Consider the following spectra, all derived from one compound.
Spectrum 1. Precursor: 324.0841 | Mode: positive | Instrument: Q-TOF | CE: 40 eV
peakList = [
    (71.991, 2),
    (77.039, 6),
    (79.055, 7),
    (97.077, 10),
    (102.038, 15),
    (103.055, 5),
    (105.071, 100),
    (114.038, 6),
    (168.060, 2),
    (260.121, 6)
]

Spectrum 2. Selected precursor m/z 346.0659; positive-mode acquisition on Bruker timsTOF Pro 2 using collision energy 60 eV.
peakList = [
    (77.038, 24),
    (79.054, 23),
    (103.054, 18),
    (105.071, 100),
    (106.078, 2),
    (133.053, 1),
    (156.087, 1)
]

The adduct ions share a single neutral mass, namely 323.0768 from 324.0841 as [M+H]+, 323.0767 from 346.0659 as [M+Na]+.
{"formula": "C14H17N3O2S2", "fragments": "from the [M+Na]+ precursor, 105.071 C8H9+, 103.054 C8H7+, 79.054 C6H7+, 77.038 C6H5+", "smiles": "Cc1cccc(CS(=O)(=O)c2nnc(N3CCCC3)s2)c1"}
